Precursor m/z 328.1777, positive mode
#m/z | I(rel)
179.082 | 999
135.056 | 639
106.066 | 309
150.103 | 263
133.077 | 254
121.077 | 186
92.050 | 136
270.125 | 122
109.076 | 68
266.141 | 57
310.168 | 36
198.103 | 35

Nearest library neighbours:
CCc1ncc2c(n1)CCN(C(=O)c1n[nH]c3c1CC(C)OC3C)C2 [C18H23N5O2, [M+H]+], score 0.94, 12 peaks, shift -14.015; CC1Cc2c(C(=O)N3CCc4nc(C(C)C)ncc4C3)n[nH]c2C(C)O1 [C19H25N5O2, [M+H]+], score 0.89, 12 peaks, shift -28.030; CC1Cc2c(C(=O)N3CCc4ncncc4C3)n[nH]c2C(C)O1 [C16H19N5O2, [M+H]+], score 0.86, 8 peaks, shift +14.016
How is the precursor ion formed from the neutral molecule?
[M+H]+
Candidate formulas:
C17H21N5O2 (+2.7 ppm), C11H23F2N5O4 (-4.2 ppm), C12H21F4N5O (+6.7 ppm); 30 CHNOPSFCl formulas within 10 ppm
What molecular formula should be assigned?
C17H21N5O2
Name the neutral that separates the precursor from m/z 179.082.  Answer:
C8H11N3
DBE:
10
Inferred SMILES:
Cc1ncc2c(n1)CCN(C(=O)c1n[nH]c3c1CC(C)OC3C)C2
Instrument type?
Bruker timsTOF Pro 2
CE:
40 eV
CCS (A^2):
187.5
